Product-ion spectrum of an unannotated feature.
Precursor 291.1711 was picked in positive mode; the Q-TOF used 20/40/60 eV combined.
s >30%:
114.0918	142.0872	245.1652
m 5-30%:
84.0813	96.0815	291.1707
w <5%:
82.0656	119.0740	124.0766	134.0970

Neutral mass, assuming [M+H]+: 291.1711 - 1.0073 = 290.1638 Da.
Tolerance 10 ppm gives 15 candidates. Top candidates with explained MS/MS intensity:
C16H22N2O3 +2.7 ppm, 100%
C10H23N6O2P +6.2 ppm, 100%
C9H19FN8O2 +8.0 ppm, 100%
C11H20F2N6O -9.8 ppm, 100%
Rather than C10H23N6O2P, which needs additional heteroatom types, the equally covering C16H22N2O3 is selected (+2.7 ppm, RDBE 7).
Fragment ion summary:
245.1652 C15H21N2O+, loss of formic acid (or H2O + CO) (CH2O2)
142.0872 C7H12NO2+, loss of C9H11NO
114.0918 C6H12NO+, loss of C10H11NO2
96.0815 C6H10N+, loss of C10H13NO3
84.0813 C5H10N+, loss of C11H13NO3
Fragment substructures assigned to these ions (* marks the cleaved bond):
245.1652 *C1(C)CCCN1CC(=O)Nc1cc(C)cc(C)c1
142.0872 *CN1CCCC1(C)C(=O)O
114.0918 *C(=O)C1(C)CCCN1*
96.0815 *CN1CCCC1(*)C
Result: 1-{[(3,5-dimethylphenyl)carbamoyl]methyl}-2-methylpyrrolidine-2-carboxylic acid | C16H22N2O3 | C(=O)(CN1CCCC1(C)C(=O)O)Nc1cc(C)cc(C)c1
